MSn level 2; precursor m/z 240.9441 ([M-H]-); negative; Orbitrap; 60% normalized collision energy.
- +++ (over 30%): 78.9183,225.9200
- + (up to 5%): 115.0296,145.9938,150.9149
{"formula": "C8H7BrN2S", "fragments": "225.9200 C7H3BrN2S-; 78.9183 Br-", "groups": "thioether; benzene ring; imidazole; aryl bromide", "smiles": "CSc1nc2ccc(Br)cc2[nH]1"}
